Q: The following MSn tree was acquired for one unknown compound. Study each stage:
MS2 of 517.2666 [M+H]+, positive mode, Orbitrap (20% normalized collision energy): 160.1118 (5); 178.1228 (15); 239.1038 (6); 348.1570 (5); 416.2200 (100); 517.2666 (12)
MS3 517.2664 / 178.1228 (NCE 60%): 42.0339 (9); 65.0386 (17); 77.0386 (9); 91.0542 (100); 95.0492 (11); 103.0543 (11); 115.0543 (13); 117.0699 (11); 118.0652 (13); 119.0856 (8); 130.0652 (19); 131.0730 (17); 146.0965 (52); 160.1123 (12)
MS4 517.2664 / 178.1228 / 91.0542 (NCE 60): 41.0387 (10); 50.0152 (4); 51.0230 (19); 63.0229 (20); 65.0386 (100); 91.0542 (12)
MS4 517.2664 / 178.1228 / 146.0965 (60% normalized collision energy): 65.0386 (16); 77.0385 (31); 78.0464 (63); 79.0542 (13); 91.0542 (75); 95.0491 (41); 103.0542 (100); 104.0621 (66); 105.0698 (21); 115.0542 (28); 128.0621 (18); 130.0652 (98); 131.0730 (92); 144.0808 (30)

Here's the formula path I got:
C29H36F3N2O3+, minus C18H20F3NO2 gives C11H16NO+, minus CH4O gives C10H12N+
{"formula": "C29H35F3N2O3", "class": "Trifluoromethylbenzenes", "name": "Siponimod", "smiles": "CCc1cc(C(C)=NOCc2ccc(C3CCCCC3)c(C(F)(F)F)c2)ccc1CN1CC(C(=O)O)C1"}
